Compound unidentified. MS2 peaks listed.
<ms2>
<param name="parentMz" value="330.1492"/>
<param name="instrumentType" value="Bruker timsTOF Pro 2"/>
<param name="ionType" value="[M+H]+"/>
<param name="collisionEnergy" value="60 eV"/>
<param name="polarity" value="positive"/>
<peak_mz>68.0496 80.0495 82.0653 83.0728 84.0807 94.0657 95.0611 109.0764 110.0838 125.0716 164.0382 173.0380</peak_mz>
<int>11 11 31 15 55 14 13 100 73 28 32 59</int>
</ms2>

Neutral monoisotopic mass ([M+H]+): 330.1492 - 1.0073 = 329.1419 Da
Accurate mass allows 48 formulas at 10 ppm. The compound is C14H23N3O4S (+3.0 ppm, 5 rings plus double bonds).
Explaining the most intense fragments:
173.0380 C6H9N2O2S+, loss of C8H15NO2
164.0382 C5H10NO3S+, loss of C9H14N2O
110.0838 C6H10N2+, loss of C8H14NO4S
109.0764 C6H9N2+, loss of C8H15NO4S
95.0611 C5H7N2+, loss of C9H17NO4S
94.0657 C6H8N+, loss of C8H16N2O4S
84.0807 C5H10N+, loss of C9H14N2O4S; tetrahydropyridinium (piperidine type)
83.0728 C5H9N+, loss of C9H15N2O4S
82.0653 C5H8N+, loss of C9H16N2O4S
Structure: CCOC(=O)C1CCCN(S(=O)(=O)c2c(C)nn(C)c2C)C1 (C14H23N3O4S).
